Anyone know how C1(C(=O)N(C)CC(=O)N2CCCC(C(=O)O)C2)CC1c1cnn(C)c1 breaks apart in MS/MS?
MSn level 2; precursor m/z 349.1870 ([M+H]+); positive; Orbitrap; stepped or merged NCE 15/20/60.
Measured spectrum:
large, over 30%: 220.1083 [C11H14N3O2+],149.0713 [C8H9N2O+],121.0766 [C7H9N2+] | medium, 5 to 30%: 94.0655 [C6H8N+],80.0498 [C5H6N+],108.0448 [C6H6NO+] | small, up to 5%: 192.1133 [C10H14N3O+],122.0606 [C7H8NO+],95.0606 [C5H7N2+],104.0499 [C7H6N+]
